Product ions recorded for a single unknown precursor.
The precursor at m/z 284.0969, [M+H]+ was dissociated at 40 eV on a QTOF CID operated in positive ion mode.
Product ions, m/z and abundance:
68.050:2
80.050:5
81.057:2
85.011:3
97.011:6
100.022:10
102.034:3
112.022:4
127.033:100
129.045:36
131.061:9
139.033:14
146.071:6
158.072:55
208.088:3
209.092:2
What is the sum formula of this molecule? C14H13N5S. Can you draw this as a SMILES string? Nc1nc2c(s1)CN(c1cnc3ccccc3n1)CC2.
